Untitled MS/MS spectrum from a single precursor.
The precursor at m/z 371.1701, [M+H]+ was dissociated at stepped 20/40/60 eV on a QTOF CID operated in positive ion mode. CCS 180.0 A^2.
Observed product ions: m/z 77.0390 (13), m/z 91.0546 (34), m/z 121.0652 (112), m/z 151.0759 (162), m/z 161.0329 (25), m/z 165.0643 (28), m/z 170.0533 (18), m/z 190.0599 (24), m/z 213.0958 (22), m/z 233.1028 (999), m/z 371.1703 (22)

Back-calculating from [M+H]+, 371.1701 - 1.0073 yields a neutral mass of 370.1628 Da.
Taking C17H21F3N4O2 from the 78 candidates at 10 ppm (+3.1 ppm error, RDBE 8).
Product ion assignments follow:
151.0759 C9H11O2+, loss of C8H11F3N4
121.0652 C8H9O+, loss of C9H13F3N4O; methoxybenzyl
91.0546 C7H7+, loss of C10H15F3N4O2; benzyl/tropylium
Rough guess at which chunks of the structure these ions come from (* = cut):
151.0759 *Cc1ccc(OC)cc1OC
Spectrum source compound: COc1ccc(CN(C)c2nc(N(C)C)cc(C(F)(F)F)n2)c(OC)c1, C17H21F3N4O2.
